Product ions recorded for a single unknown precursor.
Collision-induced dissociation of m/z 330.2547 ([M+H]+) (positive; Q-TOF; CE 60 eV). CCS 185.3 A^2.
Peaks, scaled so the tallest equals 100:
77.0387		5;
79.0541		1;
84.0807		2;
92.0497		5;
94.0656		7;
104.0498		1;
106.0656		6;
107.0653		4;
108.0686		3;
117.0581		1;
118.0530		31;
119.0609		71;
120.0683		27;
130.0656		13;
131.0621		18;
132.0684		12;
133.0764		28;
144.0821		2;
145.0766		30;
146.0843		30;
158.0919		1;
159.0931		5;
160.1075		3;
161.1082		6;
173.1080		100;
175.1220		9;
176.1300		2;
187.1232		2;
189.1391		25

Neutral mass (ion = [M+H]+): 330.2547 - 1.0073 = 329.2474 Da.
At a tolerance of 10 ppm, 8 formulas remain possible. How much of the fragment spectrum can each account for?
C17H32FN3O2 -1.3 ppm, 8%
C20H31N3O +2.2 ppm, 92%
C18H36NO2P -2.9 ppm, 7%
C10H29F2N9O +3.4 ppm, 23%
C13H28FN9 +6.8 ppm, 29%
The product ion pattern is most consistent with C20H31N3O (mass error +2.2 ppm, RDBE 7).
Key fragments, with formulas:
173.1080 C11H13N2+, loss of C9H19NO
146.0843 C9H10N2+, loss of C11H22NO
145.0766 C9H9N2+, loss of C11H23NO
133.0764 C8H9N2+, loss of C12H23NO
120.0683 C7H8N2+, loss of C13H24NO
119.0609 C7H7N2+, loss of C13H25NO
118.0530 C7H6N2+, loss of C13H26NO
Taken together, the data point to O=C(CNc1ccccc1N1CCCCC1)NC1CCCCCC1 (C20H31N3O).
